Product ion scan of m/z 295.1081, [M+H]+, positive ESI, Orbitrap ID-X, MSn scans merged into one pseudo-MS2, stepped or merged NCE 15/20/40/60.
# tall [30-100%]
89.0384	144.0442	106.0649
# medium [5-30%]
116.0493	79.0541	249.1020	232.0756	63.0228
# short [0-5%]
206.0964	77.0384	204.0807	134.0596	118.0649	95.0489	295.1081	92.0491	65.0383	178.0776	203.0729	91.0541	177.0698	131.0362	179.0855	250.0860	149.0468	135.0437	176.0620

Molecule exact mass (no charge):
294.1004
What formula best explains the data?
C17H14N2O3
Assign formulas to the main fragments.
249.1020 C16H13N2O+; 232.0756 C16H10NO+; 144.0442 C9H6NO+; 116.0493 C8H6N+; 106.0649 C7H8N+; 89.0384 C7H5+; 79.0541 C6H7+; 77.0384 C6H5+
Which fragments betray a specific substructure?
77.0384 = phenyl
Which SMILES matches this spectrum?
O=C(NC(C(=O)O)c1ccccc1)c1cc2ccccc2[nH]1
